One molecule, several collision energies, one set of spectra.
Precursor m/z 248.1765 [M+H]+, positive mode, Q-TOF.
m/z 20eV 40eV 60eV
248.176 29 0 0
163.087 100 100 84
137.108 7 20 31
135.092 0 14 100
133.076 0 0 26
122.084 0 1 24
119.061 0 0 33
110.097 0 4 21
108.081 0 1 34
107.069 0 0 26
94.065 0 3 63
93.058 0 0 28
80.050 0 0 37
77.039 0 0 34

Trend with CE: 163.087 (C9H11N2O+) dominant early, 135.092 (C8H11N2+) dominant late.
1. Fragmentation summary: 163.087 C9H11N2O+; 137.108 C8H13N2+; 135.092 C8H11N2+; 133.076 C8H9N2+; 122.084 C7H10N2+; 119.061 C7H7N2+; 108.081 C7H10N+; 94.065 C6H8N+
2. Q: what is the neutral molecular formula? C14H21N3O
3. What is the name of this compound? 3-cyclopentyl-1-(2,4,6-trimethylpyridin-3-yl)urea
4. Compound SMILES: Cc1cc(C)c(NC(=O)NC2CCCC2)c(C)n1
